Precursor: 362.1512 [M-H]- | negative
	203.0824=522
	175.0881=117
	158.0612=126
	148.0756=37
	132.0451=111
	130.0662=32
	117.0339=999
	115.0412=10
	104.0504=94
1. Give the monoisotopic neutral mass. 363.1583
2. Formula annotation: C21H21N3O3
3. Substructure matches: amide, benzene ring
4. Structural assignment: CCNC(=O)c1cccc(CNC(=O)c2oc(-c3ccccc3)nc2C)c1
5. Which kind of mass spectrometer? Bruker timsTOF Pro 2
6. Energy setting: 40 eV
7. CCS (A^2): 196.9
